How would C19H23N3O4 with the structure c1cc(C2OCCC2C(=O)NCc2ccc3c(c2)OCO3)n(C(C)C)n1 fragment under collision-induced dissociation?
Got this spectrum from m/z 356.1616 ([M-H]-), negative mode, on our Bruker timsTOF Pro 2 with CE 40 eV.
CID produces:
msms = [(107.062, 100.0, "C6H7N2-"), (120.044, 14.0), (121.030, 8.5, "C7H5O2-"), (148.041, 49.6, "C8H6NO2-"), (149.107, 9.8), (150.056, 39.0, "C8H8NO2-"), (151.087, 25.5, "C8H11N2O-"), (176.036, 11.0, "C9H6NO3-"), (188.071, 22.5), (218.082, 41.0), (218.089, 10.0), (328.133, 27.0, "C17H18N3O4-")]
